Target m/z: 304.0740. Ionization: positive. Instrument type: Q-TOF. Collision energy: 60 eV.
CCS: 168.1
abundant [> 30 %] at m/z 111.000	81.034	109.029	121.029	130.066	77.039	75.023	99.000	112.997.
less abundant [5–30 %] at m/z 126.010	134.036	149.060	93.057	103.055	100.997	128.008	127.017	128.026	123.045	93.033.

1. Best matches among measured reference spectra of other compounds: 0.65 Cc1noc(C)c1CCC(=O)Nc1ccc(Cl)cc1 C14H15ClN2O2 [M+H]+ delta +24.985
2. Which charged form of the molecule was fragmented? [M+H]+
3. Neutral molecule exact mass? 303.0662
4. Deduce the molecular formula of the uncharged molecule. C16H14ClNO3
5. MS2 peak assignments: 111.000 C6H4Cl+, 109.029 C6H5O2+, 81.034 C5H5O+
6. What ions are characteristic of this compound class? 77.039 = phenyl
7. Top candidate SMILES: CC1Oc2ccccc2OC1C(=O)Nc1cccc(Cl)c1
8. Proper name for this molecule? N-(3-chlorophenyl)-3-methyl-2,3-dihydro-1,4-benzodioxine-2-carboxamide
